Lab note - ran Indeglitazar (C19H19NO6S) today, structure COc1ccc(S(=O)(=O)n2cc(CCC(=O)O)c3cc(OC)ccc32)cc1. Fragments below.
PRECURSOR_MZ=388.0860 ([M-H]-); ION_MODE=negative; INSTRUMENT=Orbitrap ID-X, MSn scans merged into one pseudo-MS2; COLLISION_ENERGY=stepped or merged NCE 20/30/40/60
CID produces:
strong (>30%): 171.0119 [C7H7O3S-] 63.9623 [O2S-] 388.0847 [C19H18NO6S-] 157.0532
medium (5-30%): 92.0266 [C6H4O-] 108.0215 107.0502 [C7H7O-] 155.9885 [C6H4O3S-] 172.0766 [C11H10NO-] 344.0950 [C18H18NO4S-]
weak (<5%): 93.0345 [C6H5O-] 79.9571 [O3S-]
